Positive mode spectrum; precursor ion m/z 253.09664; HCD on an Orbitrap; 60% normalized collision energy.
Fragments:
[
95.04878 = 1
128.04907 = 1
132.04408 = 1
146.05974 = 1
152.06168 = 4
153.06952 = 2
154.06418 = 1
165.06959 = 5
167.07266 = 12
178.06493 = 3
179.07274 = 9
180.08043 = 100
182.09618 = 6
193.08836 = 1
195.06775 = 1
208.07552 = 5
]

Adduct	[M+H]+
Formula	C15H12N2O2
Smiles	NC(=O)N1c2ccccc2CC(=O)c2ccccc21
Name	Oxcarbazepine
